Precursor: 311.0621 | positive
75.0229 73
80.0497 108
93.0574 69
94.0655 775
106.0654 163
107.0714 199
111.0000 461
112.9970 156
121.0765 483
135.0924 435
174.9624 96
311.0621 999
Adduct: [M+H]+
Candidate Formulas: C7H15ClN8S2 (-0.4 ppm), C12H9ClF2N6 (+1.0 ppm), C14H15ClN2O2S (+1.8 ppm), C7H12ClFN8OS (+6.7 ppm), C15H10N4O2S (+7.7 ppm); 83 CHNOPSFCl formulas within 10 ppm
Formula: C14H15ClN2O2S
Precursor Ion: C14H16ClN2O2S+
Fragments: 174.9624 C6H4ClO2S+, 135.0924 C8H11N2+, 121.0765 C7H9N2+, 111.0000 C6H4Cl+, 107.0714 C7H9N+, 106.0654 C7H8N+, 94.0655 C6H8N+, 80.0497 C5H6N+
Smiles: c1(S(=O)(=O)N2CCn3cccc3C2C)ccc(Cl)cc1
Name: 2-(4-chlorobenzenesulfonyl)-1-methyl-1H,2H,3H,4H-pyrrolo[1,2-a]pyrazine
Instrument: Bruker timsTOF Pro 2
Collision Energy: stepped 20/40/60 eV
Ccs: 166.7
